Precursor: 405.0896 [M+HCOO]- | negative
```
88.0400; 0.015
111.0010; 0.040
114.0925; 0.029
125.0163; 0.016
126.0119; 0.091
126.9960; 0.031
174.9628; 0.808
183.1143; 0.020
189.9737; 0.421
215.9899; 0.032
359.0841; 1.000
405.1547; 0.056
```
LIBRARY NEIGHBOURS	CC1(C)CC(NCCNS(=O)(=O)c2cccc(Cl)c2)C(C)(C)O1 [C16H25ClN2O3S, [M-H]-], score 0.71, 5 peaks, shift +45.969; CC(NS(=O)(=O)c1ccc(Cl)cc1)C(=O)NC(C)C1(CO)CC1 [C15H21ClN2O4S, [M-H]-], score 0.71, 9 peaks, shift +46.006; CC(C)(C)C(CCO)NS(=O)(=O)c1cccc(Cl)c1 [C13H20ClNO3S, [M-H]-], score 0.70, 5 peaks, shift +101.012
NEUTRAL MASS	360.0911
CANDIDATE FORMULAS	C15H21ClN2O4S (+0.9 ppm), C14H19ClFN4O2P (-1.2 ppm), C14H23Cl2FO5 (+2.1 ppm); 62 CHNOPSFCl formulas within 5 ppm
FORMULA	C15H21ClN2O4S
FRAGMENTS	359.0841 C15H20ClN2O4S-; 215.9899 C8H7ClNO2S-; 189.9737 C6H5ClNO2S-; 174.9628 C6H4ClO2S-; 111.0010 C6H4Cl-
NEUTRAL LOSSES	CH2O2 (formic acid from the adduct) to 359.0841
SMILES	CC(NS(=O)(=O)c1ccc(Cl)cc1)C(=O)NCC1(O)CCCC1
INSTRUMENT	Orbitrap ID-X
COLLISION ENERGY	stepped or merged NCE 20/45/60
